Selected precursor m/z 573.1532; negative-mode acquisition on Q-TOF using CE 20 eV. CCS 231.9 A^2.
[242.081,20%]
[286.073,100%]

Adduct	[2M-H]-
Neutral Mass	287.0794
Formula	C15H13NO5
Precursor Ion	C30H25N2O10-
Fragments	286.073 C15H12NO5-; 242.081 C14H12NO3-
Name	5-{[(2,3-dihydro-1-benzofuran-2-yl)formamido]methyl}furan-2-carboxylic acid
Smiles	O=C(O)c1ccc(CNC(=O)C2Cc3ccccc3O2)o1
